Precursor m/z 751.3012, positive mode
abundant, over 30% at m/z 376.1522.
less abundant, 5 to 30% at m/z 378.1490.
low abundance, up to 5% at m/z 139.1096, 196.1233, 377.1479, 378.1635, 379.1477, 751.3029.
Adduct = [2M+H]+
Formula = C18H22ClN5O2
Precursor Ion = C36H45Cl2N10O4+
Smiles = Cc1c(C(=O)NC2CCCOc3c(Cl)cccc32)nnn1C1CCNC1
Instrument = Bruker timsTOF Pro 2
Collision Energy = 20 eV
Ccs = 255.6
